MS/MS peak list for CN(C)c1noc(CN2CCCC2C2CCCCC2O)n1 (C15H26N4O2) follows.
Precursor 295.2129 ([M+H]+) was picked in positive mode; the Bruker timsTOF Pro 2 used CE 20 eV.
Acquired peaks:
(84.0810 638)
(164.1438 54)
(182.1544 773)
(195.1244 42)
(234.1606 21)
(252.1708 26)
(277.2026 123)
(295.2134 999)
CCS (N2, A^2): 170.5
